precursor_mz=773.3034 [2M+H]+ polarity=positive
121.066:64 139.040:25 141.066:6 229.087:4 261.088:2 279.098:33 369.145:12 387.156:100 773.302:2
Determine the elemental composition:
C20H22N2O6
Functional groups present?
carboxylic acid; amide; lactam; methoxy; benzene ring; furan
Name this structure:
5-[({1-[(4-methoxyphenyl)methyl]-5-oxopyrrolidin-3-yl}formamido)methyl]-2-methylfuran-3-carboxylic acid
Proposed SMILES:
C1C(C(=O)NCc2cc(C(=O)O)c(C)o2)CC(=O)N1Cc1ccc(OC)cc1
Which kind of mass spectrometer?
Bruker timsTOF Pro 2
Which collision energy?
20/40/60 eV combined
CCS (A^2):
264.8
